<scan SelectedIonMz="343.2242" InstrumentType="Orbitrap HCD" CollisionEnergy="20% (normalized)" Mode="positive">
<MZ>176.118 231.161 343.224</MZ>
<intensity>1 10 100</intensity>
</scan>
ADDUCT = [M+H]+
NEUTRAL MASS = 342.2168
CANDIDATE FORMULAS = C18H26N6O (+0.3 ppm), C20H29F3O (-0.4 ppm), C10H30N8O3S (+2.2 ppm), C15H27FN6O2 (-3.0 ppm); 13 CHNOPSFCl formulas within 5 ppm
FORMULA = C18H26N6O
SMILES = CC(C)c1noc(CN2CCN(c3cc(C4CCC4)ncn3)CC2)n1
